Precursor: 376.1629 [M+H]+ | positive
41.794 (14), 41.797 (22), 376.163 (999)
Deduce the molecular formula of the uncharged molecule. C20H20F3N3O
MS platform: Orbitrap ID-X
CE: NCE 20%
